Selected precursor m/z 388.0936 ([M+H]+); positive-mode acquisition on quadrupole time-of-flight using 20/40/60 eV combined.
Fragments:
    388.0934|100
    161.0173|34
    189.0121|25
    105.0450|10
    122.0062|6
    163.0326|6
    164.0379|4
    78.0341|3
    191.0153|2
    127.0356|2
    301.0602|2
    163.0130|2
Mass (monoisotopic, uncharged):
387.0853
Give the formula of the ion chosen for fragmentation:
C19H16F2N3O2S+
Note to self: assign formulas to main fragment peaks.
189.0121 C9H5N2OS+; 163.0326 C8H7N2S+; 161.0173 C8H5N2S+
Q: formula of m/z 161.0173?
C8H5N2S+
Neutral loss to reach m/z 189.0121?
C10H11F2NO
Predicted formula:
C19H15F2N3O2S
How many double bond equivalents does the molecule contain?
13
Annotated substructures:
amide; benzene ring; pyridine; morpholine; thiazole; aryl fluoride
Predicted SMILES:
O=C(c1cnc(-c2ccccn2)s1)N1CCOC(c2ccc(F)cc2F)C1
